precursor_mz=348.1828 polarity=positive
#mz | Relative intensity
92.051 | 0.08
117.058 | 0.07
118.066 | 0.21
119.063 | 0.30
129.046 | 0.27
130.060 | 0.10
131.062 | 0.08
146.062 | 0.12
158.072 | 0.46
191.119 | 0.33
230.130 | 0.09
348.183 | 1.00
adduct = [M+H]+
neutral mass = 347.1746
candidate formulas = C20H21N5O (+2.6 ppm), C15H21F4N5 (+6.4 ppm), C17H27F2NO2S (+7.1 ppm); 38 CHNOPSFCl formulas within 10 ppm
formula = C20H21N5O
smiles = CCN1C(=O)CC(CNc2cnc3ccccc3n2)C1c1cccnc1
instrument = Bruker timsTOF Pro 2
collision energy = stepped 20/40/60 eV
ccs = 182.9
